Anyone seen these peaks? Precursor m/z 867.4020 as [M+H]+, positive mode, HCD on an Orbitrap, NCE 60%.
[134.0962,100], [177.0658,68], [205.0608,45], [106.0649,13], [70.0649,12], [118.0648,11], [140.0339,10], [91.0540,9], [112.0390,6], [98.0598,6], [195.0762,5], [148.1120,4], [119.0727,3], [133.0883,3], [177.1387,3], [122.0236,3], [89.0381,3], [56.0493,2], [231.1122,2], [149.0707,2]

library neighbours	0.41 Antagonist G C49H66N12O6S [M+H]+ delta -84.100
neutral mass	866.3963
formula	C45H54N8O10
precursor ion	C45H55N8O10+
fragments	134.0962 C9H12N+, 119.0727 C8H9N+, 118.0648 C8H8N+, 91.0540 C7H7+, 70.0649 C4H8N+
rdbe	23
smiles	CCC1NC(=O)C(NC(=O)c2ncccc2O)C(C)OC(=O)C(c2ccccc2)NC(=O)C2CC(=O)CCN2C(=O)C(Cc2ccc(N(C)C)cc2)N(C)C(=O)C2CCCN2C1=O
name	Pristinamycin IA
